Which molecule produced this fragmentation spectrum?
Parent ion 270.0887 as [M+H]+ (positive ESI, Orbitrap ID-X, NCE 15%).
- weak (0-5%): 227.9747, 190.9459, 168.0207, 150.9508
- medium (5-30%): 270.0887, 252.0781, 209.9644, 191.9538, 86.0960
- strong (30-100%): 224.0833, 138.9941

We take [M+H]+, so the intact neutral weighs 270.0887 - 1.0073 = 269.0814 Da.
12 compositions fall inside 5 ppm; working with C13H16ClNO3 (-1.7 ppm; RDBE 6).
Annotated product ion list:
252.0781 C13H15ClNO2+, loss of water (H2O)
224.0833 C12H15ClNO+, loss of formic acid (or H2O + CO) (CH2O2)
138.9941 C7H4ClO+, loss of C6H13NO2
86.0960 C5H12N+, loss of C8H5ClO3; leucine/isoleucine immonium
Structure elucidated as CC(C)CC(NC(=O)c1ccccc1Cl)C(=O)O; its formula is C13H16ClNO3.
